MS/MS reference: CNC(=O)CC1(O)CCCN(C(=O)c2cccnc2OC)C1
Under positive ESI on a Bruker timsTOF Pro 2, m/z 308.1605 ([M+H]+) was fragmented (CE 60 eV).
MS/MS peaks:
strong (>30%): 136.0398 [C7H6NO2+] 78.0339 [C5H4N+]
medium (5-30%): 108.0448 [C6H6NO+] 106.0290 [C6H4NO+] 96.0809 [C6H10N+] 80.0495 [C5H6N+]
weak (<5%): 93.0207 [C5H3NO+]
Collision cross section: 167.0
